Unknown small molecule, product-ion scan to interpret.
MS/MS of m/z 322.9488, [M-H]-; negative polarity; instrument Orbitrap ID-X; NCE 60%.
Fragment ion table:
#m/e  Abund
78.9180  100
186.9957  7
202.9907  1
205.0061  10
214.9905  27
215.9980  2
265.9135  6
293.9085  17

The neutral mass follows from [M-H]- as 322.9488 + 1.0073 = 323.9561 Da.
Allowing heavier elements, C12H9BrN2O2S fits at -2.3 ppm (RDBE 9).
Proposed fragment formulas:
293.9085 C10H3BrN2O2S-, loss of C2H5
265.9135 C9H3BrN2OS-, loss of C3H5O
214.9905 C10H3N2O2S-, loss of C2H5Br
186.9957 C9H3N2OS-, loss of C3H5BrO
78.9180 Br-, loss of C12H8N2O2S; bromide
Assign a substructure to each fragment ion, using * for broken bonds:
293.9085 *Oc1c(Br)ccc2c1sc1nc[nH]c(=O)c12
214.9905 *Oc1c(*)ccc2c1sc1nc[nH]c(=O)c12
Spectrum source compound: CCOc1c(Br)ccc2c1sc1nc[nH]c(=O)c12, C12H9BrN2O2S.
